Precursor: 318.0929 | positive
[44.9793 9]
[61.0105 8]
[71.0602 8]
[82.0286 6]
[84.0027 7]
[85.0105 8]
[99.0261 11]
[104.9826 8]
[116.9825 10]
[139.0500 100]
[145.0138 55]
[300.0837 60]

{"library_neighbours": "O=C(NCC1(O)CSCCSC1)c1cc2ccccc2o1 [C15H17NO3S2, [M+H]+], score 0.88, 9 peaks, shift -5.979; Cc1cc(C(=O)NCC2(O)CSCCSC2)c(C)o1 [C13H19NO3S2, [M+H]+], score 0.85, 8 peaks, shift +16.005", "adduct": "[M+H]+", "neutral_mass": "317.0868", "formula": "C12H19N3O3S2", "groups": "amide, alcohol, methoxy, thioether, pyrazole", "smiles": "COc1nn(C)cc1C(=O)NCC1(O)CSCCSC1", "instrument": "Orbitrap ID-X, MSn scans merged into one pseudo-MS2", "collision_energy": "merged NCE 15/20/40/60"}
